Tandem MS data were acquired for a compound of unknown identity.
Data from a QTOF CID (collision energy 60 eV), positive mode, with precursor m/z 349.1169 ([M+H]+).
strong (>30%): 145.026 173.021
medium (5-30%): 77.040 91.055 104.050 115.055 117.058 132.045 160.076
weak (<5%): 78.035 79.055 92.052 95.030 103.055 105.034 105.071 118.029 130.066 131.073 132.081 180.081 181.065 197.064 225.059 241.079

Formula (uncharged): C18H15F3N2O2. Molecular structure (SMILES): c1cccc(C(=O)Nc2cccc(N3CCCC3=O)c2)c1C(F)(F)F.
